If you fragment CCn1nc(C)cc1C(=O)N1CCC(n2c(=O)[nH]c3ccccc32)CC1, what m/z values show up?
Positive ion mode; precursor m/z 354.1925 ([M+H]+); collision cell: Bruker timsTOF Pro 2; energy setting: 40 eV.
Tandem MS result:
137.071 / 100 "C7H9N2O+"
109.040 / 87 "C5H5N2O+"
173.071 / 13 "C10H9N2O+"
218.129 / 9 "C12H16N3O+"
135.055 / 7 "C7H7N2O+"
244.108 / 4 "C13H14N3O2+"
84.081 / 4 "C5H10N+"
201.103 / 3 "C12H13N2O+"
